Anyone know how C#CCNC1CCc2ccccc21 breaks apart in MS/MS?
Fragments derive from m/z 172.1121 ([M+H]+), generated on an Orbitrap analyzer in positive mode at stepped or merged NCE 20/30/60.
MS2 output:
# mz  rel_int  assignment
56.0494  144  C3H6N+
91.0544  294  C7H7+
115.0545  368  C9H7+
117.0697  999  C9H9+
